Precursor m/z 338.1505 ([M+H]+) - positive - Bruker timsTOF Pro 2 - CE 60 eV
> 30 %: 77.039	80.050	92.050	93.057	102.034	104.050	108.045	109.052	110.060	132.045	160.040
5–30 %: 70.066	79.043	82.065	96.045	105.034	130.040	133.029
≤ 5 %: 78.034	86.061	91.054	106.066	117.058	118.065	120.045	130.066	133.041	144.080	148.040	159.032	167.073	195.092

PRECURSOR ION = C19H20N3O3+
FORMULA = C19H19N3O3
NAME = 2-(1,2-benzoxazol-3-yl)-1-{3-[(pyridin-4-yl)methoxy]pyrrolidin-1-yl}ethan-1-one
SMILES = O=C(Cc1noc2ccccc12)N1CCC(OCc2ccncc2)C1
